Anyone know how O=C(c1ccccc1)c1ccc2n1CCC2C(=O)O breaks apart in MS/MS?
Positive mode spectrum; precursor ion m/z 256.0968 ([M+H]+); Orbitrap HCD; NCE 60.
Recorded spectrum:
+, <5%: 53.0384 [C4H5+]. ++, 5-30%: 77.0384 [C6H5+], 178.0503 [C9H8NO3+]. +++, >30%: 95.0489, 105.0333 [C7H5O+].
